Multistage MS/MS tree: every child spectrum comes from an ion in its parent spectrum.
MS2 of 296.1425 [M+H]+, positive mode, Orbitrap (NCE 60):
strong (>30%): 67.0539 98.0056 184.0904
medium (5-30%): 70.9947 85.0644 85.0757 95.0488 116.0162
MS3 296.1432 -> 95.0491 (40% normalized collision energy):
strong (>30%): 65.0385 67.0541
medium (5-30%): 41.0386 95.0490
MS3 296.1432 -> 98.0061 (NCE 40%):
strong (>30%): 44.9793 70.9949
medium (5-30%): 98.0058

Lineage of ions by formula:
C14H22N3O2S+ -(C8H15N3OS)-> C6H7O+
C14H22N3O2S+ -(C10H18N2O2)-> C4H4NS+
{"formula": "C14H21N3O2S", "smiles": "O=C(N1CCN(Cc2cscn2)CC1)C1(O)CCCC1"}
